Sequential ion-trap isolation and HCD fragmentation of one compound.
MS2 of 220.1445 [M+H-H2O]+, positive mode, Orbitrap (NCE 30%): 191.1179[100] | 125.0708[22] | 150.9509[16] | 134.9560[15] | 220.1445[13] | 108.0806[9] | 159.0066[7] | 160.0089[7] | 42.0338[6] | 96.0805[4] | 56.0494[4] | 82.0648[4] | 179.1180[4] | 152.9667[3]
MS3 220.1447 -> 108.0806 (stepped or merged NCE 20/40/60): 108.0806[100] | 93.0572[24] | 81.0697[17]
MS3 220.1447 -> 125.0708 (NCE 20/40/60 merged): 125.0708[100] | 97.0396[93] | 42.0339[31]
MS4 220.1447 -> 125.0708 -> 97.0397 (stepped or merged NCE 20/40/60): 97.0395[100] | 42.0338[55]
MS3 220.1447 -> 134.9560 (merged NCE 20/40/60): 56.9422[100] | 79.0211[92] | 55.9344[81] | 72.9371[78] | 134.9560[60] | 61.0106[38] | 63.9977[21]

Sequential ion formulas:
C12H18N3O+ -(C5H8N2O)-> C7H10N+
C12H18N3O+ -(C6H9N)-> C6H9N2O+ -(C2H4)-> C4H5N2O+
{"formula": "C12H19N3O2", "smiles": "CCn1cc2c(n1)C(O)CC1(CCNCC1)O2"}
